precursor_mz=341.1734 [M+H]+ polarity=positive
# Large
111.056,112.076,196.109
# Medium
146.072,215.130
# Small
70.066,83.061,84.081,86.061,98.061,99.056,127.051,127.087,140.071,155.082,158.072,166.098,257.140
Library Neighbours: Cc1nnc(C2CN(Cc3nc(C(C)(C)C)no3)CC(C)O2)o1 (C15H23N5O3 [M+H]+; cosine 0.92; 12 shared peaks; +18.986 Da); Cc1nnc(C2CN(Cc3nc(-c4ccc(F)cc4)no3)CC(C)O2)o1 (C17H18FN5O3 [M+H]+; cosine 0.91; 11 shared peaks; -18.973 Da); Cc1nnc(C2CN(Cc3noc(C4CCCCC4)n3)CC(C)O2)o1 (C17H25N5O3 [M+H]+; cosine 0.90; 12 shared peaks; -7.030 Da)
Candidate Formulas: C15H29ClO6 (+2.5 ppm), C19H23F3O2 (+3.3 ppm), C19H26F2OS (-3.3 ppm), C17H20N6O2 (+4.0 ppm), C12H20F4N6O (+7.8 ppm); 46 CHNOPSFCl formulas within 10 ppm
Formula: C17H20N6O2
Fragments: 215.130 C12H15N4+, 196.109 C9H14N3O2+, 155.082 C7H11N2O2+, 146.072 C8H8N3+, 127.051 C5H7N2O2+, 112.076 C6H10NO+, 111.056 C5H7N2O+, 84.081 C5H10N+
Groups: tertiary amine; benzene ring; morpholine
Name: (2R,6R)-2-methyl-6-(5-methyl-1,3,4-oxadiazol-2-yl)-4-[(4-phenyl-4H-1,2,4-triazol-3-yl)methyl]morpholine
Smiles: Cc1nnc(C2CN(Cc3nncn3-c3ccccc3)CC(C)O2)o1
Instrument: Bruker timsTOF Pro 2
Collision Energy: 40 eV
Ccs: 179.9
